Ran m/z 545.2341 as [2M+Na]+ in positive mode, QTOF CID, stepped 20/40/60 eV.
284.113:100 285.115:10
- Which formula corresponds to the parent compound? C12H15N5O2
